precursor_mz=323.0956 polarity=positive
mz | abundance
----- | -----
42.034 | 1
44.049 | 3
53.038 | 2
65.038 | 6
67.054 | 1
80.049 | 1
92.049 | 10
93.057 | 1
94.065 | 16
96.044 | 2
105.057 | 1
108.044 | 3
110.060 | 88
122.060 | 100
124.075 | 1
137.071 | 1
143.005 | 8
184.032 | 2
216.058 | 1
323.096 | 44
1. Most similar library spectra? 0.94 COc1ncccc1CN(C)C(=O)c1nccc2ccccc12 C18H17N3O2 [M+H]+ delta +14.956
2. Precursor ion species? [M+H]+
3. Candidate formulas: C16H16ClFN2O2 (-0.3 ppm), C17H14N4OS (-1.6 ppm), C14H12F2N4O3 (+1.8 ppm), C12H14F4N4S (+2.5 ppm); 32 CHNOPSFCl formulas within 5 ppm
4. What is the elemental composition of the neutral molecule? C16H16ClFN2O2
5. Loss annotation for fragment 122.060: C9H9ClFNO
6. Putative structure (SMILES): COc1ncccc1CN(C)C(=O)Cc1c(F)cccc1Cl
7. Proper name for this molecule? 2-(2-CHLORO-6-FLUOROPHENYL)-N-[(2-METHOXYPYRIDIN-3-YL)METHYL]-N-METHYLACETAMIDE
8. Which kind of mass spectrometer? Orbitrap ID-X
9. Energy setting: NCE 20/30/60 merged
